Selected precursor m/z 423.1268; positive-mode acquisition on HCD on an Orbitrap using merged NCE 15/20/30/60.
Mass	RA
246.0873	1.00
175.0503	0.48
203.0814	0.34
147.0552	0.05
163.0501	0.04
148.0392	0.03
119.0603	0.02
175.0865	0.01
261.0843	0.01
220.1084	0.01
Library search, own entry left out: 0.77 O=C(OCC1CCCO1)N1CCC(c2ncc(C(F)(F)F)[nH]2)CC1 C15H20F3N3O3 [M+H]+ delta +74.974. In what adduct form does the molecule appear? [M+H]+. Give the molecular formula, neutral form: C19H17F3N4O4. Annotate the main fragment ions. 246.0873 C12H12N3O3+; 203.0814 C11H11N2O2+; 175.0503 C9H7N2O2+; 163.0501 C8H7N2O2+; 147.0552 C8H7N2O+. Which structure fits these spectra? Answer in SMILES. O=C(NCCCn1nc(-c2ccco2)ccc1=O)Nc1ccc(OC(F)(F)F)cc1.
